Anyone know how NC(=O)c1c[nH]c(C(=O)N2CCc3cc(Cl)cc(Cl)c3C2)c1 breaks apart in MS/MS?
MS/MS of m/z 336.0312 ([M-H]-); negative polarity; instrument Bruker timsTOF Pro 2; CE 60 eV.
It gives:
+, ≤ 5 % | 156.046,128.053,94.030
++, 5–30 % | 174.013,134.035,120.045,119.026,116.025,109.041
+++, > 30 % | 108.032,91.030
Ion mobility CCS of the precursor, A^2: 179.5
